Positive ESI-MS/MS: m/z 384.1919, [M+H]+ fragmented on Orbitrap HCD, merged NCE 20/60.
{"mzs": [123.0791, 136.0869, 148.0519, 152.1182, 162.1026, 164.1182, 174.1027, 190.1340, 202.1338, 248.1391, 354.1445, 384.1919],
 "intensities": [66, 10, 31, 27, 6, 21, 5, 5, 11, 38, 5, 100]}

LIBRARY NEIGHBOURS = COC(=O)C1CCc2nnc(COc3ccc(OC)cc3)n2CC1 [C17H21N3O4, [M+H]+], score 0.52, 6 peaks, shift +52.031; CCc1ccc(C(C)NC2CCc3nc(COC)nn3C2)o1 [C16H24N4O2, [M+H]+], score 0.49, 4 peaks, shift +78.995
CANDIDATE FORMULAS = C21H25N3O4 (+0.3 ppm), C14H25N9O2S (-1.5 ppm), C16H28F3N3O2S (-2.1 ppm), C15H31Cl2N5O2 (-2.2 ppm), C22H21N7 (-3.2 ppm); 35 CHNOPSFCl formulas within 5 ppm
FORMULA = C21H25N3O4
SMILES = Cc1cc(N2CC3c4cccc(OC)c4OCC3(C(=O)O)C2)nc(CCC)n1
